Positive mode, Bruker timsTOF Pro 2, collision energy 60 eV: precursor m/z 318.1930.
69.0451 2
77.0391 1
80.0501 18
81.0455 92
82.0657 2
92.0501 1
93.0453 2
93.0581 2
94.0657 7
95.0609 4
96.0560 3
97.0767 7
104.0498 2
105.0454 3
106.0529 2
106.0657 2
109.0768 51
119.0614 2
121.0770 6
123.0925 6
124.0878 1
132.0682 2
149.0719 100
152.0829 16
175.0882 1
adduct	[M+H]+
formula	C16H23N5O2
fragments	152.0829 C7H10N3O+; 149.0719 C8H9N2O+; 109.0768 C6H9N2+; 81.0455 C4H5N2+; 80.0501 C5H6N+
smiles	CCn1cncc1CNC(=O)c1c2c(nn1C)C(C)OC(C)C2
